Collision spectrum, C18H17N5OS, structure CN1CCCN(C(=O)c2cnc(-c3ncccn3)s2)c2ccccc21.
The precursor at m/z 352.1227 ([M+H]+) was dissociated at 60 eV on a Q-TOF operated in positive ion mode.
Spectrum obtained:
92.051; 22 "C6H6N+" / 106.041; 10 / 118.054; 3 "C7H6N2+" / 119.062; 10 "C7H7N2+" / 123.002; 4 "C5H3N2S+" / 130.066; 7 "C9H8N+" / 131.061; 6 "C8H7N2+" / 132.074; 5 / 133.077; 100 "C8H9N2+" / 144.082; 4 "C10H10N+" /
145.078; 6 / 146.085; 4 "C9H10N2+" / 147.092; 3 "C9H11N2+" / 148.064; 4 / 161.072; 44 "C9H9N2O+" / 162.013; 60 "C7H4N3S+" / 162.116; 2 "C10H14N2+" / 164.029; 11 "C7H6N3S+" / 177.037; 3 / 190.008; 6 "C8H4N3OS+"
